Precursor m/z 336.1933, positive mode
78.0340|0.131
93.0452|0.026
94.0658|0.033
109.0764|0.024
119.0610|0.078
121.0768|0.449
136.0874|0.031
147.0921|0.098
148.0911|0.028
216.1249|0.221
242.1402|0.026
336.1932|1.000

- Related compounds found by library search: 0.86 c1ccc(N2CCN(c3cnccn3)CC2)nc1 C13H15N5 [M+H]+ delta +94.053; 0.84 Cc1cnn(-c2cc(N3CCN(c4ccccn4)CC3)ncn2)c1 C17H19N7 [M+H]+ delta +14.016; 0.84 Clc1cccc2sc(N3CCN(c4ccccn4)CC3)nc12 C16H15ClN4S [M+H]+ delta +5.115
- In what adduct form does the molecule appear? [M+H]+
- Give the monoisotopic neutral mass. 335.1858
- Elemental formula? C18H21N7
- Can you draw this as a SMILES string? Cc1cc(C)n(-c2cncc(N3CCN(c4ccccn4)CC3)n2)n1
- What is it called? 2-(3,5-dimethyl-1H-pyrazol-1-yl)-6-[4-(pyridin-2-yl)piperazin-1-yl]pyrazine
- Instrument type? Bruker timsTOF Pro 2
- Collision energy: stepped 20/40/60 eV
- Collision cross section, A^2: 173.0
